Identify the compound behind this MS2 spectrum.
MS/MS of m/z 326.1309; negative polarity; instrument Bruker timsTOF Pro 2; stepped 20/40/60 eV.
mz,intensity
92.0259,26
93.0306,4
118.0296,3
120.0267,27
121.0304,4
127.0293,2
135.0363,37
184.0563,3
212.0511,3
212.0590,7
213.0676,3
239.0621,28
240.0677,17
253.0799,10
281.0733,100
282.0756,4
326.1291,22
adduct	[M-H]-
formula	C18H18FN3O2
smiles	CN(C)C(=O)COc1cccc(CNc2ccc(F)cc2C#N)c1
